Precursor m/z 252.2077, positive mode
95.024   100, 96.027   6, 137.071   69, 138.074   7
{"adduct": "[M+H]+", "formula": "C14H25N3O", "fragments": "137.071 C7H9N2O+, 95.024 C4H3N2O+", "smiles": "CC(C)n1ccc(C(=O)NC(C)(C)C(C)(C)C)n1", "instrument": "Bruker timsTOF Pro 2", "collision_energy": "40 eV", "ccs": "163.5"}
